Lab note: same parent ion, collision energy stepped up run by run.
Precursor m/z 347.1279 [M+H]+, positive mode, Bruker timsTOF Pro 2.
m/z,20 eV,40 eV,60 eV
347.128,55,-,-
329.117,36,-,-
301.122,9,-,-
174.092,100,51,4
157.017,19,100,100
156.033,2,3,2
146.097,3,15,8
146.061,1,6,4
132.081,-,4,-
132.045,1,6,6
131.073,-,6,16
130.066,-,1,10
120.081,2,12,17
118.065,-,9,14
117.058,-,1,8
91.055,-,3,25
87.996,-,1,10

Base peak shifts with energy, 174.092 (C11H12NO+) first, then 157.017 (C6H6ClN2O+) at the top of the ramp.
- Dominant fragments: 329.117 C17H18ClN4O+; 174.092 C11H12NO+; 157.017 C6H6ClN2O+; 146.097 C10H12N+; 131.073 C9H9N+; 130.066 C9H8N+; 120.081 C8H10N+; 118.065 C8H8N+
- Elemental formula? C17H19ClN4O2
- Structural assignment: Cc1ccc(N2CCC(NC(=O)c3nn(C)c(C)c3Cl)C2=O)cc1
